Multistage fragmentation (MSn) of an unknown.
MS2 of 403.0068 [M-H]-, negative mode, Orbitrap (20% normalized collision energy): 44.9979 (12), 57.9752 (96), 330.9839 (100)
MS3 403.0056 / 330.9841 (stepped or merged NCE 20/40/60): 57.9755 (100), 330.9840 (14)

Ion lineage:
C17H11N2O6S2-, minus C3H4O2 gives C14H7N2O4S2-
Assigned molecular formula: C17H12N2O6S2. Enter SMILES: O=C(O)CCN1C(=O)C(=Cc2ccc(-c3ccc([N+](=O)[O-])cc3)o2)SC1=S.
